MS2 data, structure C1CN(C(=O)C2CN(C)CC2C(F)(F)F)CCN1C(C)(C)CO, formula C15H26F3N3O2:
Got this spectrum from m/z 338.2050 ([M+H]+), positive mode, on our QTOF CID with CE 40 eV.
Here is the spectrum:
87.0925 136
137.0218 69
152.0688 818
178.0485 47
180.0637 999
206.0796 65
223.1064 159
266.1483 659
